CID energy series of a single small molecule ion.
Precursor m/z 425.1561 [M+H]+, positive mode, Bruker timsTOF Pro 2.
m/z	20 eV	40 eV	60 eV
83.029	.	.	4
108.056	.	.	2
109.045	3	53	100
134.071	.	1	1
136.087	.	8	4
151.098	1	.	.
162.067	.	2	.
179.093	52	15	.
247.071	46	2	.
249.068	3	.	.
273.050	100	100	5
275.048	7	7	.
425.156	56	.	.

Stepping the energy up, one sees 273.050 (C14H10FN2OS+) lose its lead to 109.045 (C7H6F+).
Q: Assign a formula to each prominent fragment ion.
273.050 C14H10FN2OS+; 247.071 C13H12FN2S+; 179.093 C8H11N4O+; 109.045 C7H6F+
Neutral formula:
C21H21FN6OS
Best-matching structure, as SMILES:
c12cc(C(=O)N3CCCCC3c3nc[nH]n3)sc1n(Cc1ccc(F)cc1)nc2C
